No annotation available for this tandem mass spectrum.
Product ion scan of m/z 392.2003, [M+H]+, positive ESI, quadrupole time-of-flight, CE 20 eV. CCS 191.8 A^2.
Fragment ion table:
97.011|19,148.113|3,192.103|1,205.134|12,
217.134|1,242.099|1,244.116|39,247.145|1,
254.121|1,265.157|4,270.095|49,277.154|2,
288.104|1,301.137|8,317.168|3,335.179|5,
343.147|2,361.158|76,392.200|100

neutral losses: CH5N (methylamine) to 361.158
formula: C20H29N3O3S
smiles: CNC(=O)c1ccc(C2CCCCN2CC(O)COCc2cccs2)n1C
